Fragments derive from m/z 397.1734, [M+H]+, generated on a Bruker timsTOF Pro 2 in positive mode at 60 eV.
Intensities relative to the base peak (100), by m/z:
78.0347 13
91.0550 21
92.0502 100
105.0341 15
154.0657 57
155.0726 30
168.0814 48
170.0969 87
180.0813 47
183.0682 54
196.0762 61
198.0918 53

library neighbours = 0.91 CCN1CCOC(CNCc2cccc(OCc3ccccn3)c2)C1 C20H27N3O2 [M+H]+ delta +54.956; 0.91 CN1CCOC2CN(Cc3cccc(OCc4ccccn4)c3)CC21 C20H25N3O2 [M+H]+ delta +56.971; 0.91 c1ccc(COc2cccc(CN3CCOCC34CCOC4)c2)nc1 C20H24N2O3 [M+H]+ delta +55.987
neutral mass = 396.1649
candidate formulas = C13H23F3N8OS (-1.6 ppm), C23H25FN2OS (-2.6 ppm), C23H22F2N2O2 (+3.0 ppm); 114 CHNOPSFCl formulas within 10 ppm
formula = C23H22F2N2O2
fragments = 198.0918 C13H12NO+; 196.0762 C13H10NO+; 183.0682 C12H9NO+; 180.0813 C13H10N+; 170.0969 C12H12N+; 155.0726 C11H9N+
smiles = Fc1ccc(C2CN(Cc3cccc(OCc4ccccn4)c3)CCO2)c(F)c1
